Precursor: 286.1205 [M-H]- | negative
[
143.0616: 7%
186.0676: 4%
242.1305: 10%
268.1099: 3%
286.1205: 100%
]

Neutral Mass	287.1270
Formula	C15H17N3O3
Precursor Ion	C15H16N3O3-
Smiles	O=C(O)CCCCNC(=O)c1ccc(-c2ccn[nH]2)cc1
Instrument	Orbitrap ID-X
Collision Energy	NCE 20%
